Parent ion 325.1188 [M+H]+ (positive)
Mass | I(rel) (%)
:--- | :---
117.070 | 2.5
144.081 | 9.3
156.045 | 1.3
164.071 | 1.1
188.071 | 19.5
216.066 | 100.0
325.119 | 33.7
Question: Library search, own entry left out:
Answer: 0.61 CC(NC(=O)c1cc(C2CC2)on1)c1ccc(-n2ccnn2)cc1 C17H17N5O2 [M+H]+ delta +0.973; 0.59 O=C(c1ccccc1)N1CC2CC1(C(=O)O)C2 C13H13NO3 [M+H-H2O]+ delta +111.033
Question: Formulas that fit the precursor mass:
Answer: C18H16N2O4 (+1.6 ppm), C15H17FN2O5 (-1.9 ppm), C16H13FN6O (-6.1 ppm), C16H15F3N2O2 (+9.1 ppm); 61 CHNOPSFCl formulas within 10 ppm
Question: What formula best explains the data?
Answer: C18H16N2O4
Question: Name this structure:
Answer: methyl 4-{4-[(3-methyl-2-oxo-1,2-dihydropyridin-1-yl)methyl]-1,3-oxazol-2-yl}benzoate
Question: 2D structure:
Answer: COC(=O)c1ccc(-c2nc(Cn3cccc(C)c3=O)co2)cc1
Question: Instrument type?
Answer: Bruker timsTOF Pro 2
Question: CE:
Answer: 20 eV
Question: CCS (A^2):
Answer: 178.4
